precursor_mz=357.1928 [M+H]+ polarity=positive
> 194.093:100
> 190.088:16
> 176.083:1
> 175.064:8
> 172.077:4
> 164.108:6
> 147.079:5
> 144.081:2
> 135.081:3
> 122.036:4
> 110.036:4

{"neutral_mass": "356.1848", "formula": "C19H24N4O3", "name": "5-methoxy-N-{1-[(oxolan-3-yl)methyl]-1H-pyrazol-5-yl}-1,2,3,4-tetrahydroisoquinoline-2-carboxamide", "smiles": "COc1cccc2c1CCN(C(=O)Nc1ccnn1CC1CCOC1)C2", "instrument": "Bruker timsTOF Pro 2", "collision_energy": "40 eV", "ccs": "189.8"}
